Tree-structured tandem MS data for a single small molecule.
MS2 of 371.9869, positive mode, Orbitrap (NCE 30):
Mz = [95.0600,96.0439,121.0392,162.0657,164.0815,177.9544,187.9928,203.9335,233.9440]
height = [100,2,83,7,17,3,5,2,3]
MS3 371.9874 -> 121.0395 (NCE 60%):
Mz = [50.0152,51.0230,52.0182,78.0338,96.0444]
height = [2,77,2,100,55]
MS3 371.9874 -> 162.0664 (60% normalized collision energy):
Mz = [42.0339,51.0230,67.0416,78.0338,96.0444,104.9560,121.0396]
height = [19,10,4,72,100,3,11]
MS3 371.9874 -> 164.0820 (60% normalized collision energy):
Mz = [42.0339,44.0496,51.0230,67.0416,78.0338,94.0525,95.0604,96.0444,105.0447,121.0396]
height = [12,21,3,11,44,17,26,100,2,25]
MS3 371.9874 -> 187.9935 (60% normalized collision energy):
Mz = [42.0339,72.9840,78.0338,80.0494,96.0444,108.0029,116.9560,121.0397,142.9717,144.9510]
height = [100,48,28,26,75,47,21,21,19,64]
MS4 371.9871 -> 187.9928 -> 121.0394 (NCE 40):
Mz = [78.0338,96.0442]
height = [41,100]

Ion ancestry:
C13H11ClN3O4S2+ -(C7H6ClNO3S2)-> C6H5N2O+
C13H11ClN3O4S2+ -(C5H3ClO3S2)-> C8H8N3O+
C13H11ClN3O4S2+ -(C5HClO3S2)-> C8H10N3O+
C13H11ClN3O4S2+ -(C6H4N2O3S)-> C7H7ClNOS+
ADDUCT: [M+H]+
FORMULA: C13H10ClN3O4S2
CLASS: Amino acids, peptides, and analogues
SMILES: C1(C(=O)Nc2ccccn2)=C(O)c2sc(Cl)cc2S(=O)(=O)N1C
NAME: Lornoxicam
